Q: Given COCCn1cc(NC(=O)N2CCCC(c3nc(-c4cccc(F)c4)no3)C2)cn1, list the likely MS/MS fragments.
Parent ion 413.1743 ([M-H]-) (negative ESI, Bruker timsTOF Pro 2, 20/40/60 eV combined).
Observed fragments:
HIGH [30-100%]: 217.0783 [C12H10FN2O-]. MID [5-30%]: 140.0827 [C6H10N3O-], 183.0884 [C7H11N4O2-], 202.0550, 209.1043 [C9H13N4O2-], 246.1049 [C13H13FN3O-], 413.1743 [C20H22FN6O3-]. LOW [0-5%]: 81.0339 [C5H5O-], 96.0459 [C5H6NO-], 166.0615 [C7H8N3O2-], 272.0840 [C14H11FN3O2-].
